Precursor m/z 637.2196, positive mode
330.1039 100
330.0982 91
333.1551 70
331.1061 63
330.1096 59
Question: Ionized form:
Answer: [2M+Na]+
Question: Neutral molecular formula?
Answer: C15H18FN3OS
Question: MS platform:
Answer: Bruker timsTOF Pro 2
Question: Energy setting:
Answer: 60 eV
Question: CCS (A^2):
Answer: 234.5
